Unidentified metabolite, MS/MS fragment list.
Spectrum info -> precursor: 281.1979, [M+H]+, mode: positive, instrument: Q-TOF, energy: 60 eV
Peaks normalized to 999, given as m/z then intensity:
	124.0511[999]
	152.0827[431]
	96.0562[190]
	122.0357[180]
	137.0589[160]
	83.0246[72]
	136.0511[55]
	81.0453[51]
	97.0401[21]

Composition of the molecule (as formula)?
C14H24N4O2
SMILES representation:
CCc1cc(NC(=O)N2CCOC(C)(CC)C2)n(C)n1
